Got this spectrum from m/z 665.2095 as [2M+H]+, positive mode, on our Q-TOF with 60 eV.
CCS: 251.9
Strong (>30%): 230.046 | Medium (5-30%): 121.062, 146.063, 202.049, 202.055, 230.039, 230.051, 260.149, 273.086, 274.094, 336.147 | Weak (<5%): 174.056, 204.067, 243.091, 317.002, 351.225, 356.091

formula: C16H16N2O6
groups: carboxylic acid; amide; benzene ring
name: 3-{1-[5-(2,3-dihydro-1,4-benzodioxin-6-yl)-1,3-oxazol-4-yl]-N-methylformamido}propanoic acid
smiles: CN(CCC(=O)O)C(=O)c1ncoc1-c1ccc2c(c1)OCCO2
